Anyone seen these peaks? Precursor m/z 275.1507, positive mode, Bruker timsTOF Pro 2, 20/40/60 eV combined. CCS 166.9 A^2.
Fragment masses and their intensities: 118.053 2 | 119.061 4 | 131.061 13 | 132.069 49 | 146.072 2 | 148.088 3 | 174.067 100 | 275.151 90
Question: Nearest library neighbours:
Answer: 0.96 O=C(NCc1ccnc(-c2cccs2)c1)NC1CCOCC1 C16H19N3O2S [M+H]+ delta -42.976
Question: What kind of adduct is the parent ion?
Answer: [M+H]+
Question: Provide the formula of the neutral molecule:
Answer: C14H18N4O2
Question: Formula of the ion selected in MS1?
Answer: C14H19N4O2+
Question: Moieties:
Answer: urea, pyridine, imidazole
Question: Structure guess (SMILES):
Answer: O=C(NCc1ccn2ccnc2c1)NC1CCCOC1
Question: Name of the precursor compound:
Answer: 3-({imidazo[1,2-a]pyridin-7-yl}methyl)-1-(oxan-3-yl)urea
